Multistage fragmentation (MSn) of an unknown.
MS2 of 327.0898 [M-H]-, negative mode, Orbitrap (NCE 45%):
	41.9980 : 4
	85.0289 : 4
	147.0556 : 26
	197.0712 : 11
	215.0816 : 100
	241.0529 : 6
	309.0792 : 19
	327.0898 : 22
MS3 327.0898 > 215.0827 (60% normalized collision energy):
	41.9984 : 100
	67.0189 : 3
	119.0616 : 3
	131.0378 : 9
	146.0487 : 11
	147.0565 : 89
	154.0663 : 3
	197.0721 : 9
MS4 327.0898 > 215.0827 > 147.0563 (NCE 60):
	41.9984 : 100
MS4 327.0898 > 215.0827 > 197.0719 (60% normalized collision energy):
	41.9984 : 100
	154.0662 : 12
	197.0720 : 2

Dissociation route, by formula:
C18H16ClN2O2- -(C6H5Cl)-> C12H11N2O2- -(C4H4O)-> C8H7N2O-
C18H16ClN2O2- -(C6H5Cl)-> C12H11N2O2- -(H2O)-> C12H9N2O-
Q: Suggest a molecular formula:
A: C18H17ClN2O2
Q: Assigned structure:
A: Cc1c(NC(=O)c2cccc(Cl)c2)cccc1NC(=O)C1CC1
